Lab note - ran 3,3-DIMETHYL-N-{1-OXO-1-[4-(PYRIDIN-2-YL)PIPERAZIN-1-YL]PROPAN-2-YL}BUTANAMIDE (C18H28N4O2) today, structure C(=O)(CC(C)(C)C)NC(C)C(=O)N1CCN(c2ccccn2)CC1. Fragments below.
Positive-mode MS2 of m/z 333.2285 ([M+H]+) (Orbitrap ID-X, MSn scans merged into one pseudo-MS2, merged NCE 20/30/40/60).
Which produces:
44.049 : 17% C2H6N+
51.023 : 10% C4H3+
57.070 : 5% C4H9+
65.038 : 2% C5H5+
70.065 : 4% C4H8N+
78.034 : 20% C5H4N+
94.065 : 8% C6H8N+
95.060 : 3% C5H7N2+
96.044 : 43% C5H6NO+
99.080 : 2% C6H11O+
104.049 : 2% C7H6N+
119.060 : 3% C7H7N2+
121.028 : 5%
121.076 : 100% C7H9N2+
142.122 : 6% C8H16NO+
147.091 : 4% C9H11N2+
164.118 : 69% C9H14N3+
170.118 : 7% C9H16NO2+
235.155 : 3% C12H19N4O+
333.228 : 18% C18H29N4O2+
